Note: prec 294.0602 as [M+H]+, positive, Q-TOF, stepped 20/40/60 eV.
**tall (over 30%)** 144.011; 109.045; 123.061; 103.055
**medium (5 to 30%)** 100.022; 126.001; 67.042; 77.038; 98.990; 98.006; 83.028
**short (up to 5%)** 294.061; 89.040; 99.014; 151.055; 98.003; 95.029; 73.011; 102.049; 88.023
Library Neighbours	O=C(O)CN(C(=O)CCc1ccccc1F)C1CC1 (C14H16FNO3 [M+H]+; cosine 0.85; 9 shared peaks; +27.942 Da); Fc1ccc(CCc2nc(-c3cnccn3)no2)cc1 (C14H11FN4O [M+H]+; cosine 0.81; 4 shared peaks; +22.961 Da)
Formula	C14H12FNO3S
Fragments	144.011 C5H6NO2S+; 123.061 C8H8F+; 109.045 C7H6F+
Smiles	c1(NC(=O)CCc2ccc(F)cc2)cc(C(=O)O)cs1
